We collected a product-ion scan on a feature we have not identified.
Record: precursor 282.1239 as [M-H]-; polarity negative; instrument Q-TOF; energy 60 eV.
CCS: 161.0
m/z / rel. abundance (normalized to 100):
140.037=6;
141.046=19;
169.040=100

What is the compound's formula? C16H17N3O2. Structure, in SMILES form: CC(C)CNC(=O)Cn1cc(C#N)c2ccccc2c1=O. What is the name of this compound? 2-(4-cyano-1-oxo-1,2-dihydroisoquinolin-2-yl)-N-(2-methylpropyl)acetamide.
